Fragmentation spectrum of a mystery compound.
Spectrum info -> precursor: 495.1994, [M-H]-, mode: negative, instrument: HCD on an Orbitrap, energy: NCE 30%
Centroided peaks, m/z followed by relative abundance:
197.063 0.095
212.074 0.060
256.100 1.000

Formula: C24H36N2O5S2
Rdbe: 8
Groups: alcohol, sulfonamide, benzene ring
Smiles: Cc1cc(C)c(C)c(S(=O)(=O)NCCN(CCO)S(=O)(=O)c2c(C)c(C)cc(C)c2C)c1C
